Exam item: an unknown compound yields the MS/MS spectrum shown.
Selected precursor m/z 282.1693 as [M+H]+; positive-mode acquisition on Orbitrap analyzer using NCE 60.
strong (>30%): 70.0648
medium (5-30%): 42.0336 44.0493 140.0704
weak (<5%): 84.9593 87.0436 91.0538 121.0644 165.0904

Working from [M+H]+: M = 282.1693 - 1.0073 = 281.1620 Da.
Candidates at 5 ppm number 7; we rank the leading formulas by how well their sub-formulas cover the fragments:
C15H23NO4 -2.4 ppm, 98%
C9H24N5O3P +1.2 ppm, 92%
C8H20FN7O3 +3.1 ppm, 92%
C8H23N7O2S -4.9 ppm, 92%
We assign C15H23NO4, which fits the MS/MS peaks best (-2.4 ppm; RDBE = 5).
Fragment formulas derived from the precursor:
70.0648 C4H8N+, loss of C11H16O4
44.0493 C2H6N+, loss of C13H18O4
42.0336 C2H4N+, loss of C13H20O4
Best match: COc1cc(OC)c(C2CCN(C)CC2O)c(OC)c1 [C15H23NO4]
